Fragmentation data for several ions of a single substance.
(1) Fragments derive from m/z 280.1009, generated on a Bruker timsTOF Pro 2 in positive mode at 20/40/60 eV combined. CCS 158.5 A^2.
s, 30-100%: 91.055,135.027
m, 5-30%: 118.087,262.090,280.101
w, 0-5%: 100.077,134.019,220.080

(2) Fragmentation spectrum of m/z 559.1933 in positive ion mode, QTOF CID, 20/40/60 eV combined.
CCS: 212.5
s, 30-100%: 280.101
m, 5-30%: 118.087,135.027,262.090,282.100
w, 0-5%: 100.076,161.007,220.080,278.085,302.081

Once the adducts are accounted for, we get 279.0936 from 280.1009 as [M+H]+; 279.0930 from 559.1933 as [2M+H]+.
Give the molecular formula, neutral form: C14H17NO3S
Fragmentation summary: from the [M+H]+ precursor, 262.090 C14H16NO2S+, 220.080 C12H14NOS+, 135.027 C8H7S+, 118.087 C5H12NO2+, 91.055 C7H7+
Compound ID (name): 3-[1-(2,3-dihydro-1-benzothiophen-3-yl)-N-ethylformamido]propanoic acid
Candidate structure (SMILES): c1cccc2c1C(C(=O)N(CC)CCC(=O)O)CS2
